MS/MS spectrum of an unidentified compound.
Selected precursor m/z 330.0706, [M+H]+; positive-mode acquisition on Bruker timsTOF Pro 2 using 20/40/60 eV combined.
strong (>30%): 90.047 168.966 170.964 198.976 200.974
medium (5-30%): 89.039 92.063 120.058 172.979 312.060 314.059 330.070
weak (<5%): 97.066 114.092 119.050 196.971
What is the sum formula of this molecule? C14H20BrNO3
Propose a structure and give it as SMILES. COc1ccc(Br)cc1CNCC1(O)CCOCC1
